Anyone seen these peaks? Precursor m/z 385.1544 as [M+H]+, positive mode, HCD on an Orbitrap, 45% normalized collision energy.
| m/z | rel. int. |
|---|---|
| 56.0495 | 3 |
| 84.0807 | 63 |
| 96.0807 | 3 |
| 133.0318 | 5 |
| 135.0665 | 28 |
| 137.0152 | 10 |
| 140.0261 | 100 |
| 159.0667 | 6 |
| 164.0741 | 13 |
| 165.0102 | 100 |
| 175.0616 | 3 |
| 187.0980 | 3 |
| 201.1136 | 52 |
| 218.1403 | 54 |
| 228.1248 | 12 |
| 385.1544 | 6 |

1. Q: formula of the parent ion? C19H22ClN6O+
2. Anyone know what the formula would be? C19H21ClN6O
3. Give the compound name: BTK IN-1
4. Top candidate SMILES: O=C(CNc1cccc(Cl)c1)NC1CCCN(c2ncnc3[nH]ccc23)C1
